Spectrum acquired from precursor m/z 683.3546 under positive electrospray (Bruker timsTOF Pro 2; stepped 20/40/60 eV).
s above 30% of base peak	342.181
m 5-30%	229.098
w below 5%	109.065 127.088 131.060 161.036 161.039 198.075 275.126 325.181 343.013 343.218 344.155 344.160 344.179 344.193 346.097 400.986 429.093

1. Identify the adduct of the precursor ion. [2M+H]+
2. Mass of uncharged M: 341.1739
3. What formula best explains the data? C19H23N3O3
4. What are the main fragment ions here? 342.181 C19H24N3O3+, 229.098 C13H13N2O2+, 161.036 C8H5N2O2+
5. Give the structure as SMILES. O=C(c1ccc2c(c1)[nH]c(=O)n2C1CCCC1)N1CC(O)(C2CC2)C1
6. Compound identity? 1-cyclopentyl-5-(3-cyclopropyl-3-hydroxyazetidine-1-carbonyl)-2,3-dihydro-1H-1,3-benzodiazol-2-one
